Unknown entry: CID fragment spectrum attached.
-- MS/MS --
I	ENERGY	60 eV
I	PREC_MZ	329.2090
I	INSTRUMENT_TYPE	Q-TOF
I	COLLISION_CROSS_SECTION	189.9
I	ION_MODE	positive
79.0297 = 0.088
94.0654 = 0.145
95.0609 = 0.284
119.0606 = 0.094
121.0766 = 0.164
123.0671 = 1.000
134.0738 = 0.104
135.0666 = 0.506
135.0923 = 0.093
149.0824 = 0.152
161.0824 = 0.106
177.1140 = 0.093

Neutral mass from [M+H]+: 329.2090 - 1.0073 = 328.2017 Da.
Against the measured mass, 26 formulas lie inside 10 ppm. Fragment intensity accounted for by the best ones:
C17H24N6O +1.7 ppm, 96%
C14H25FN6O2 -1.8 ppm, 96%
C15H29N4O2P -3.3 ppm, 93%
C14H28N6OS -8.6 ppm, 93%
Candidate C17H24N6O preferred (+1.7 ppm, RDBE 9); candidates such as C14H25FN6O2 achieve the same coverage only with more heteroatom kinds.
The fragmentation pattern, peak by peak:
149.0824 C7H9N4+, loss of C10H16N2O
135.0666 C6H7N4+, loss of C11H18N2O
123.0671 C5H7N4+, loss of C12H18N2O
121.0766 C7H9N2+, loss of C10H16N4O
95.0609 C5H7N2+, loss of C12H18N4O
Parts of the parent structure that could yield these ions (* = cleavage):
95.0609 *C(*)c1cnn(C)c1
Answer: C17H24N6O, Cn1cc(C2CN(c3cc(NCC4CC4)ncn3)CC2CO)cn1
